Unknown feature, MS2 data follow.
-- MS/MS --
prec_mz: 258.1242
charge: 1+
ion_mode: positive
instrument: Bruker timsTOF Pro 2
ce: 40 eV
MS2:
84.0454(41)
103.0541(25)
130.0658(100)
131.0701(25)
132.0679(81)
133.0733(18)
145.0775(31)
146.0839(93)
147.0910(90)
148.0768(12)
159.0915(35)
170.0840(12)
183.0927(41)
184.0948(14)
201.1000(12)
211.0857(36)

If [M+H]+ is correct, the neutral compound is 258.1242 - 1.0073 = 257.1169 Da.
Got 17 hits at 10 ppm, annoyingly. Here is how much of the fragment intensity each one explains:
C14H15N3O2 +1.9 ppm, 93%
C11H16FN3O3 -2.5 ppm, 69%
C12H20NO3P -4.5 ppm, 44%
C9H16ClN7 +5.3 ppm, 50%
C7H12FN9O +7.9 ppm, 94%
Fragment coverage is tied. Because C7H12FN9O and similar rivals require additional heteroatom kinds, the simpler C14H15N3O2 is chosen (+1.9 ppm; RDBE 9).
Going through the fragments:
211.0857 C13H11N2O+, loss of CH5NO
183.0927 C12H11N2+, loss of C2H5NO2
159.0915 C10H11N2+, loss of C4H5NO2
147.0910 C9H11N2+, loss of C5H5NO2
146.0839 C9H10N2+, loss of C5H6NO2
145.0775 C9H9N2+, loss of C5H7NO2
132.0679 C8H8N2+, loss of C6H8NO2
130.0658 C9H8N+, loss of C5H8N2O2
84.0454 C4H6NO+, loss of C10H10N2O
Suggested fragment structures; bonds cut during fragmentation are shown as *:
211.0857 *CC(C*)C(=O)Nc1ccc2[nH]c(C)cc2c1
147.0910 *Nc1ccc2[nH]c(C)cc2c1
146.0839 *Nc1ccc2[nH]c(C)cc2c1
145.0775 *Nc1ccc2[nH]c(C)cc2c1
Matched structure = N-(2-methyl-1H-indol-5-yl)-5-oxopyrrolidine-3-carboxamide, C14H15N3O2, Cc1cc2cc(NC(=O)C3CNC(=O)C3)ccc2[nH]1
